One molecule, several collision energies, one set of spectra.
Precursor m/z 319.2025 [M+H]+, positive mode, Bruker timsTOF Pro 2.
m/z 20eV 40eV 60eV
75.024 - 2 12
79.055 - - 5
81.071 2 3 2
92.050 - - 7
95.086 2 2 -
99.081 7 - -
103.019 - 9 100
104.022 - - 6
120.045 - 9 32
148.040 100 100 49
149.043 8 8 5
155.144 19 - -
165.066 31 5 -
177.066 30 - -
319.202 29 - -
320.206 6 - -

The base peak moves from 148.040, C8H6NO2+, at the lowest energy to 103.019, C7H3O+, at the highest.
What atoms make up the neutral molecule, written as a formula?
C18H26N2O3
Structure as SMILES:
CC(C)(C)C1OCCCC1CNC(=O)c1ccc(C(N)=O)cc1
